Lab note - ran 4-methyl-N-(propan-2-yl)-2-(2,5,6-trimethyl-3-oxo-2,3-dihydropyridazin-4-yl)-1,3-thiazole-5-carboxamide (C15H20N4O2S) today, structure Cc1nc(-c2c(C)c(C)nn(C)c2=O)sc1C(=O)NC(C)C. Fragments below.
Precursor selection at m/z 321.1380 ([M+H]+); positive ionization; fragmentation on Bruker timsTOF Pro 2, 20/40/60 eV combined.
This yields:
136.0230  2
138.0378  3
164.0174  2 C8H6NOS+
164.0538  3
164.0825  20
207.0598  6
234.0705  5 C11H12N3OS+
236.0861  21 C11H14N3OS+
262.0659  10 C12H12N3O2S+
279.0920  18 C12H15N4O2S+
321.1400  100 C15H21N4O2S+
